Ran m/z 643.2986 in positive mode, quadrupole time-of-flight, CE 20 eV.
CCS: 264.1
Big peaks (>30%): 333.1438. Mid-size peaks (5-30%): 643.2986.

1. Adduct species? [2M+Na]+
2. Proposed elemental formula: C16H18N6O
3. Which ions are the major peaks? 333.1438 C16H18N6NaO+
